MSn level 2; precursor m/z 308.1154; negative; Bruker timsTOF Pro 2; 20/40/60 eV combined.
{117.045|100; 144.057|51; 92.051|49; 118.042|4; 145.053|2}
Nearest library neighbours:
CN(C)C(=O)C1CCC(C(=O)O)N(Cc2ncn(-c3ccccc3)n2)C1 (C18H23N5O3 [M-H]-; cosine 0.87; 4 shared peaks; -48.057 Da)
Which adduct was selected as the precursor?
[M-H]-
Formula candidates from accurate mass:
C16H15N5O2 (+0.3 ppm), C15H20ClN3O2 (-5.6 ppm), C12H23NO6S (-6.2 ppm), C8H19F4N5OS (-6.4 ppm); 30 CHNOPSFCl formulas within 10 ppm
Predicted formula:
C16H15N5O2
Which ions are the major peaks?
144.057 C8H6N3-; 117.045 C7H5N2-; 92.051 C6H6N-
Q: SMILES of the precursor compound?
c1nn(-c2ccccc2)nc1C(=O)NCc1ccc(OC)nc1
Q: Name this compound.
N-[(6-methoxypyridin-3-yl)methyl]-2-phenyl-2H-1,2,3-triazole-4-carboxamide
